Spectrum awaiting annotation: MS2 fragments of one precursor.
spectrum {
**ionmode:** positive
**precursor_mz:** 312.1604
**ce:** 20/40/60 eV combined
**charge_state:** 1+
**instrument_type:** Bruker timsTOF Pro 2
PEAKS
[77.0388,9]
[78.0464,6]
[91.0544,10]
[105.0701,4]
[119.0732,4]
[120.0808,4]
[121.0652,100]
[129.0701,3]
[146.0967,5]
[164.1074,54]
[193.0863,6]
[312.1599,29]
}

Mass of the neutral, [M+H]+ basis: 312.1604 - 1.0073 = 311.1531 Da
27 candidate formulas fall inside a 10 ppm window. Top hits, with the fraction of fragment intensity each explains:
C16H22FNO4 -0.5 ppm, 100%
C19H21NO3 +3.1 ppm, 100%
C14H22ClN5O +5.9 ppm, 100%
Coverage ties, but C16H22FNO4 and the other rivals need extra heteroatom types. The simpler C19H21NO3 is right (+3.1 ppm; RDBE 10).
Fragments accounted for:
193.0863 C11H13O3+, loss of C8H9N
164.1074 C10H14NO+, loss of C9H8O2
146.0967 C10H12N+, loss of C9H10O3
121.0652 C8H9O+, loss of C11H13NO2; methoxybenzyl
120.0808 C8H10N+, loss of C11H12O3
119.0732 C8H9N+, loss of C11H13O3
91.0544 C7H7+, loss of C12H15NO3; benzyl/tropylium
78.0464 C6H6+, loss of C13H16NO3
77.0388 C6H5+, loss of C13H17NO3; phenyl
Suggested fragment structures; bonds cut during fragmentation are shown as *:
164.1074 *N1CCOC(c2ccccc2)C1
121.0652 *Cc1ccc(OC)cc1
78.0464 *c1ccccc1
77.0388 *c1ccccc1
So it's COc1ccc(CC(=O)N2CCOC(c3ccccc3)C2)cc1, which fits C19H21NO3.
